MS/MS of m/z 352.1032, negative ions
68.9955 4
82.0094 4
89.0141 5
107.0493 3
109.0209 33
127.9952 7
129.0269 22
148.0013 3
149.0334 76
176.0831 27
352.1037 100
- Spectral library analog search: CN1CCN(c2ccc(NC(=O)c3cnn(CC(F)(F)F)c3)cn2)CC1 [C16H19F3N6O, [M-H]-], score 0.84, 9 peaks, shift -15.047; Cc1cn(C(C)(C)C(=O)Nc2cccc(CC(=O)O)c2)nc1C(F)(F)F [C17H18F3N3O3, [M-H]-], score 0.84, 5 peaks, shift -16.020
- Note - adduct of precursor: [M-H]-
- Write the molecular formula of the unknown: C15H14F3N5O2
- SMILES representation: O=C(Nc1ccc(N2CCCC2=O)cn1)c1cnn(CC(F)(F)F)c1
- Library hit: N-[5-(2-oxopyrrolidin-1-yl)pyridin-2-yl]-1-(2,2,2-trifluoroethyl)-1H-pyrazole-4-carboxamide
- Instrument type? Bruker timsTOF Pro 2
- Energy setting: stepped 20/40/60 eV
- Collision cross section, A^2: 189.8
